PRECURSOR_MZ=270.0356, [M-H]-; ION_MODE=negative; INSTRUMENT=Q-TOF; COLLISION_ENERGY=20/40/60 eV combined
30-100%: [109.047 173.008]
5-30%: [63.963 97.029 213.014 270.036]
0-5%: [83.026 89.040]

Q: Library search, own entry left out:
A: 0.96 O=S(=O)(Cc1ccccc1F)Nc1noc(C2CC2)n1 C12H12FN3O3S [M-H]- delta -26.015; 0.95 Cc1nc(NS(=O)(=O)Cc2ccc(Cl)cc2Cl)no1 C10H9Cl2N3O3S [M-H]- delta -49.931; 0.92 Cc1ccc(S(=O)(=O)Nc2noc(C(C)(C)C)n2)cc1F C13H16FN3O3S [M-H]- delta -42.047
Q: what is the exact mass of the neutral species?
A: 271.0427
Q: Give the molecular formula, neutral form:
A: C10H10FN3O3S
Q: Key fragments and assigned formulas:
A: 173.008 C7H6FO2S-, 109.047 C7H6F-, 89.040 C7H5-, 63.963 O2S-
Q: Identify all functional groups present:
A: sulfonamide, benzene ring, aryl fluoride
Q: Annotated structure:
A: Cc1nc(NS(=O)(=O)Cc2cccc(F)c2)no1
